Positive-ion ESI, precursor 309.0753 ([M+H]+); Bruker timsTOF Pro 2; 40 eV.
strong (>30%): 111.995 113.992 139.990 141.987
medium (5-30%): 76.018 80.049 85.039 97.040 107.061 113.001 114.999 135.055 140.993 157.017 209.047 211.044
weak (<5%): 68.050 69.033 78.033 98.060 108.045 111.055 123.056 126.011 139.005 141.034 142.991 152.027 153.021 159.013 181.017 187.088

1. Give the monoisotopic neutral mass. 308.0676
2. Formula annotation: C13H13ClN4O3
3. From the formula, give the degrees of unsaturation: 9
4. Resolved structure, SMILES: O=C(NC1COCC1Oc1cn[nH]c1)c1cncc(Cl)c1
